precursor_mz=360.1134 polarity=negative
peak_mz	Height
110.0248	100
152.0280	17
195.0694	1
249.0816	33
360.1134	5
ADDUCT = [M-H]-
NEUTRAL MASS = 361.1193
FORMULA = C18H20ClN3O3
RDBE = 10
SMILES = O=C(NCCC(=O)N1CCN(c2ccc(Cl)cc2)CC1)c1ccoc1
INSTRUMENT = Bruker timsTOF Pro 2
COLLISION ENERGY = 20 eV
CCS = 188.1
